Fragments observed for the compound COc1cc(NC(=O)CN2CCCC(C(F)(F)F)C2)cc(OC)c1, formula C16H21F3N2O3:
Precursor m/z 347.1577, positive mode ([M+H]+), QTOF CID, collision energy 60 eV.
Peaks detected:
(70.065, 3) C4H8N+,(76.056, 4),(77.020, 7) C3H3F2+,(83.029, 4) C5H4F+,(97.045, 6) C6H6F+,(103.036, 16) C5H5F2+,
(117.051, 4) C6H7F2+,(123.042, 4) C5H6F3+,(138.053, 2) C5H7F3N+,(166.084, 100) C7H11F3N+
